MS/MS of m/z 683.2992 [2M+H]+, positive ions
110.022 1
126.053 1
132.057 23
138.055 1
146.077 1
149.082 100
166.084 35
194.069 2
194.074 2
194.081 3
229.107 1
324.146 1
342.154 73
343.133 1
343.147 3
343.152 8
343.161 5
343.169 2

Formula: C15H18F3N5O
Fragments: 342.154 C15H19F3N5O+, 166.084 C7H11F3N+, 149.082 C7H9N4+
Groups: amide, tertiary amine, pyridine, piperidine, imidazole, trifluoromethyl
Smiles: O=C(NCc1nc2cccnc2[nH]1)C1CCCN(CC(F)(F)F)C1
Name: N-({3H-imidazo[4,5-b]pyridin-2-yl}methyl)-1-(2,2,2-trifluoroethyl)piperidine-3-carboxamide
Instrument: Bruker timsTOF Pro 2
Collision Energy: 60 eV
Ccs: 250.1
